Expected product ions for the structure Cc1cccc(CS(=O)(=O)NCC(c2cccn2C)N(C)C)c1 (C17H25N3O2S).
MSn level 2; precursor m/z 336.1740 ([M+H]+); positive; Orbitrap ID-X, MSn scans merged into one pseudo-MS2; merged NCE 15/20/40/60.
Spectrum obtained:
<msms>
  <Peak x="51.0229" abundance="65" label="C4H3+"/>
  <Peak x="77.0385" abundance="63" label="C6H5+"/>
  <Peak x="79.0541" abundance="80" label="C6H7+"/>
  <Peak x="80.0493" abundance="192" label="C5H6N+"/>
  <Peak x="94.0650" abundance="89" label="C6H8N+"/>
  <Peak x="105.0697" abundance="1000" label="C8H9+"/>
  <Peak x="121.0759" abundance="172" label="C7H9N2+"/>
  <Peak x="122.0837" abundance="519" label="C7H10N2+"/>
  <Peak x="146.0964" abundance="61"/>
  <Peak x="198.1278" abundance="74"/>
  <Peak x="227.1545" abundance="614"/>
  <Peak x="291.1166" abundance="719" label="C15H19N2O2S+"/>
</msms>
